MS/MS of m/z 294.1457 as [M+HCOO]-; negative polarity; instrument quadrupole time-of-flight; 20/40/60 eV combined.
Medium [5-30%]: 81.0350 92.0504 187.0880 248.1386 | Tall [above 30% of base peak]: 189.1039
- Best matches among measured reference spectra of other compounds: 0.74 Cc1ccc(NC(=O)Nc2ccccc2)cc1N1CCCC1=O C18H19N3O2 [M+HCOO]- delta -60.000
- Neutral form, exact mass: 249.1477
- What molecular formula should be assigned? C13H19N3O2
- Molecular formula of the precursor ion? C14H20N3O4-
- Give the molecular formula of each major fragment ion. 248.1386 C13H18N3O2-; 189.1039 C11H13N2O-; 187.0880 C11H11N2O-; 92.0504 C6H6N-; 81.0350 C5H5O-
- What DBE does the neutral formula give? 6
- Report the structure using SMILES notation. Cc1cc(N2CCCC(O)(CC(N)=O)C2)ccn1
